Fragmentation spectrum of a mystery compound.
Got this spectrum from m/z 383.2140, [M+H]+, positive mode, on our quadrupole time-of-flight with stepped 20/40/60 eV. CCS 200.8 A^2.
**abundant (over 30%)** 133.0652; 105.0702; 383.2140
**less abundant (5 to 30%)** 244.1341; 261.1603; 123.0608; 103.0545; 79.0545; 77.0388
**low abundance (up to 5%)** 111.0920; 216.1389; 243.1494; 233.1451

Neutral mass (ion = [M+H]+): 383.2140 - 1.0073 = 382.2067 Da.
Taking C23H27FN2O2 from the 54 candidates at 10 ppm (+2.8 ppm error, RDBE 11).
Fragment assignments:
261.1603 C15H21N2O2+, loss of C8H7F
244.1341 C15H18NO2+, loss of C8H10FN
133.0652 C9H9O+, loss of C14H19FN2O
123.0608 C8H8F+, loss of C15H20N2O2
111.0920 C6H11N2+, loss of C17H17FO2
105.0702 C8H9+, loss of C15H19FN2O2
103.0545 C8H7+, loss of C15H21FN2O2
79.0545 C6H7+, loss of C17H21FN2O2
77.0388 C6H5+, loss of C17H23FN2O2; phenyl
Compound: c1c(C)cc(C)cc1C(=O)N1CCCC(C(=O)NC(C)c2ccccc2F)C1; Formula: C23H27FN2O2
